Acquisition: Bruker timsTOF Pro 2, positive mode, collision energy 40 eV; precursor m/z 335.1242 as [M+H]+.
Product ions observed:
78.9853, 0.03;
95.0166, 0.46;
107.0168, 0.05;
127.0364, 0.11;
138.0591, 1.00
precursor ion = C14H21F2N2O3S+
formula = C14H20F2N2O3S
smiles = CC(CNC(=O)N(C)CCS(C)(=O)=O)c1ccc(F)c(F)c1
name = 1-[2-(3,4-difluorophenyl)propyl]-3-(2-methanesulfonylethyl)-3-methylurea
